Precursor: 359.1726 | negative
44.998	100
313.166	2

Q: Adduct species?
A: [M+HCOO]-
Q: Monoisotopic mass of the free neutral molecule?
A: 314.1743
Q: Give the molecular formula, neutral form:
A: C17H22N4O2
Q: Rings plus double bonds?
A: 9
Q: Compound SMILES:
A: Cc1nn(-c2ccccc2)c(C)c1NC(=O)NCC1CCCO1
Q: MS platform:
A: Orbitrap ID-X
Q: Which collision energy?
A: merged NCE 15/20/60
